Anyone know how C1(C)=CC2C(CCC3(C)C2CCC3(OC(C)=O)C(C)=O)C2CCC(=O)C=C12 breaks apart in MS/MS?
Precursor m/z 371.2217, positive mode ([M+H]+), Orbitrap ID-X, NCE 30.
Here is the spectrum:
Abundant, 30-100%: 173.096 [C12H13O+],175.112 [C12H15O+],209.132 [C16H17+],211.148 [C16H19+],235.148 [C18H19+],251.179 [C19H23+],253.158 [C18H21O+],267.174 [C19H23O+],268.182 [C19H24O+],311.201 [C21H27O2+] | Less abundant, 5-30%: 133.101 [C10H13+],161.096 [C11H13O+],210.140 [C16H18+],251.143 [C18H19O+],269.190 [C19H25O+],293.190 [C21H25O+]
